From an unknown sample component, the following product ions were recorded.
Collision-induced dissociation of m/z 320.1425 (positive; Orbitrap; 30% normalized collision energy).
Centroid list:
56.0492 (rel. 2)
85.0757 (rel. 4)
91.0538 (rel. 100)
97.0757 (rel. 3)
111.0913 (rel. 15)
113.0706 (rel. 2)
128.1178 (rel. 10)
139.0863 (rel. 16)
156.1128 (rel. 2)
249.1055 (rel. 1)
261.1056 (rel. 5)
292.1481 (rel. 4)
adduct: [M+H]+
neutral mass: 319.1354
fragments: 261.1056 C14H17N2OS+, 139.0863 C7H11N2O+, 128.1178 C6H14N3+, 111.0913 C6H11N2+, 91.0538 C7H7+
formula: C16H21N3O2S
groups: amide; lactam; tertiary amine; thioether; benzene ring; piperazine
smiles: O=C1CN(C2CN(C(=O)CSCc3ccccc3)C2)CCN1
